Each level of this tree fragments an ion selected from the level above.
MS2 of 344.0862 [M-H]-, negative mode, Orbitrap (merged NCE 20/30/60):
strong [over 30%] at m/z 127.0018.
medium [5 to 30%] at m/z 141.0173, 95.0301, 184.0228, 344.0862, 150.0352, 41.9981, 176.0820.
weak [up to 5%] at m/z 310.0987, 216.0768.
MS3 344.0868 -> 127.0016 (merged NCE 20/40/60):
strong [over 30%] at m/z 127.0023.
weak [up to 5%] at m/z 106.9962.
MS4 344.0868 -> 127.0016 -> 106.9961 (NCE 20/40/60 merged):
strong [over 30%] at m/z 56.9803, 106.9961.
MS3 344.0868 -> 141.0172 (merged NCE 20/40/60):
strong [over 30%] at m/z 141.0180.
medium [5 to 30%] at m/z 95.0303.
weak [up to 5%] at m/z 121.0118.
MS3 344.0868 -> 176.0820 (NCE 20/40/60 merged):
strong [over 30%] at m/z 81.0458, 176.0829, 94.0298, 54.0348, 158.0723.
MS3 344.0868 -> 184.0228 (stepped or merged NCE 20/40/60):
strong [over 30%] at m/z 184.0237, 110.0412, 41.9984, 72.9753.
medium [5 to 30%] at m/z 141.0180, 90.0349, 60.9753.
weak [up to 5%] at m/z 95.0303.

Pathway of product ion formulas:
C17H15FN3O2S- -(C11H11N3O2)-> C6H4FS- -(FH)-> C6H3S-
C17H15FN3O2S- -(C10H9N3O2)-> C7H6FS-
C17H15FN3O2S- -(C8H5FOS)-> C9H10N3O-
Formula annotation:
C17H16FN3O2S
What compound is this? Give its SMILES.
c1cnn(C)c1-c1ccc(CNC(=O)CSc2ccc(F)cc2)o1
